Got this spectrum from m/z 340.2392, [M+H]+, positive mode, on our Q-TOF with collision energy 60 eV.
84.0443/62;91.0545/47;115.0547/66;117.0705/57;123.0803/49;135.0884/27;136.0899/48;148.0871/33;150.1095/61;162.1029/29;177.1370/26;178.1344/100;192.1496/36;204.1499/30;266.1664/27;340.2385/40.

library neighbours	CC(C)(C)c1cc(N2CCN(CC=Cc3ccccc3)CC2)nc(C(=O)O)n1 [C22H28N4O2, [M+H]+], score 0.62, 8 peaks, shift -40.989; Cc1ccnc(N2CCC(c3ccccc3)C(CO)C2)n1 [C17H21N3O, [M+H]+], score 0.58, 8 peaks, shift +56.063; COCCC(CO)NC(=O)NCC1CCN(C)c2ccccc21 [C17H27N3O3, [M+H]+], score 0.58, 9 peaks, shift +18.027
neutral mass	339.2311
formula	C21H29N3O
fragments	204.1499 C12H18N3+; 192.1496 C11H18N3+; 178.1344 C10H16N3+; 148.0871 C8H10N3+; 117.0705 C9H9+; 115.0547 C9H7+; 91.0545 C7H7+; 84.0443 C4H6NO+
smiles	CCCCc1nc(C)cc(N2CCC(c3ccccc3)C(CO)C2)n1
